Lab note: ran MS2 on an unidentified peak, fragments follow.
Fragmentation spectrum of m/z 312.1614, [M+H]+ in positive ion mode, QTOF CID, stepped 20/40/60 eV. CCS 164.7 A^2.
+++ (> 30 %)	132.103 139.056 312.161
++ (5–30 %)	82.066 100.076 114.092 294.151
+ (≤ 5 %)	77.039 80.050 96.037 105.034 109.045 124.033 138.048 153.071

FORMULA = C16H22FNO4
SMILES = O(C)c1ccc(CCC(=O)N2CC(OC)CC2CO)cc1F
